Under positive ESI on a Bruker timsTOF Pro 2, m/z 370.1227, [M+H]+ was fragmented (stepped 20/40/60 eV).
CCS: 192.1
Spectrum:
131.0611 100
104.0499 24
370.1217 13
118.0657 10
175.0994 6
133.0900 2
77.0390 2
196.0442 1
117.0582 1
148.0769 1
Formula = C19H19N3O3S
Smiles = CC(=O)N1c2ccc(S(=O)(=O)Nc3ccc4[nH]ccc4c3)cc2CC1C
Name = 1-acetyl-N-(1H-indol-5-yl)-2-methyl-2,3-dihydro-1H-indole-5-sulfonamide
